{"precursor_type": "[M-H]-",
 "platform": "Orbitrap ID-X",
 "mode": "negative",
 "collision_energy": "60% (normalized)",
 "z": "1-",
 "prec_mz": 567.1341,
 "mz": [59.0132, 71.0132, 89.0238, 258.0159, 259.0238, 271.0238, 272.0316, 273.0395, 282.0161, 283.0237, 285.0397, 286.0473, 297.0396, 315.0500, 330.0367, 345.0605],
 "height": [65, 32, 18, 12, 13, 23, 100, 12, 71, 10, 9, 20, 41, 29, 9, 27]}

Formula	C25H28O15
Groups	phenol; alcohol; methoxy; benzene ring
Smiles	c1(=O)c2cc(OC)c(O)cc2oc2cc(O)c(C3OC(CO)C(O)C(O)C3OC3OCC(O)(CO)C3O)c(O)c12
Name	Polygalaxanthone XI
Reported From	Polygala tenuifolia
